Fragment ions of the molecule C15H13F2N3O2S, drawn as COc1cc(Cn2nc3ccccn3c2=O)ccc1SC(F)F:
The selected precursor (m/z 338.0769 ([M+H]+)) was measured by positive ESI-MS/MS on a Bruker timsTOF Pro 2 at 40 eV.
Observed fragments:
<peaks>
203.0350 ... 24 [C9H9F2OS+]
183.0281 ... 2
153.0377 ... 100
138.0134 ... 10
</peaks>
CCS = 175.9
